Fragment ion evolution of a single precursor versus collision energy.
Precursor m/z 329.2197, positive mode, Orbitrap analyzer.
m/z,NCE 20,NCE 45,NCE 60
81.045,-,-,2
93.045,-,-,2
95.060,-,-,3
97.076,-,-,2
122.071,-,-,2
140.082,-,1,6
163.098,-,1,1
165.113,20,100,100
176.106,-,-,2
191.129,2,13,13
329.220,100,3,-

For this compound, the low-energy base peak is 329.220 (C16H25N8+) and the high-energy base peak is 165.113 (C8H13N4+).
{"adduct": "[M+H]+", "fragments": "191.129 C10H15N4+, 165.113 C8H13N4+", "formula": "C16H24N8", "smiles": "CN(C)c1ccnc(N2CCN(c3nccc(N(C)C)n3)CC2)n1"}
